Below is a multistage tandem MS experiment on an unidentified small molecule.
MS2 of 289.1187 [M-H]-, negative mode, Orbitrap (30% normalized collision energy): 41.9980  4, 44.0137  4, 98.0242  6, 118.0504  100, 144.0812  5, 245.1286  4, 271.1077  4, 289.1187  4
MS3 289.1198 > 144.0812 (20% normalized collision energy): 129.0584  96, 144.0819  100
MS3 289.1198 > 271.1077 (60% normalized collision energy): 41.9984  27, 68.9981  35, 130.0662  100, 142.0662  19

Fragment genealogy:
C15H17N2O4- -(C5H7NO4)-> C10H10N-
C15H17N2O4- -(H2O)-> C15H15N2O3-
Formula	C15H18N2O4
Smiles	Cc1cc2ccccc2n1CC(=O)NC(CCO)C(=O)O
